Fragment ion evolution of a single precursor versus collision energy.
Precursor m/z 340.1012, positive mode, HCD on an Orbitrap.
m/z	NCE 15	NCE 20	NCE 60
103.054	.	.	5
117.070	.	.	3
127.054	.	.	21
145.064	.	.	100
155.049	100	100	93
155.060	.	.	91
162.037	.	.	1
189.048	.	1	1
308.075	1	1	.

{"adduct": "[M+H]+", "fragments": "155.049 C11H7O+; 127.054 C10H7+", "formula": "C19H17NO3S", "smiles": "CCc1cc(C(=O)OC)c(NC(=O)c2cccc3ccccc23)s1"}
